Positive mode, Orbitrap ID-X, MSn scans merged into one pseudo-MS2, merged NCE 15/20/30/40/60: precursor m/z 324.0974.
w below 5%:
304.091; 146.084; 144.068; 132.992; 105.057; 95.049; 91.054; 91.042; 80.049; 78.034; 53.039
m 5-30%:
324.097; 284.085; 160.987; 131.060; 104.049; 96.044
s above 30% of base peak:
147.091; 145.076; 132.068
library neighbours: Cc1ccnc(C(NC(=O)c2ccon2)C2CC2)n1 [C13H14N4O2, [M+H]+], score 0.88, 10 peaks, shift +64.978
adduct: [M+H]+
formula: C15H15F2N3OS
smiles: Cc1ccnc(C(NC(=O)c2ccsc2C(F)F)C2CC2)n1
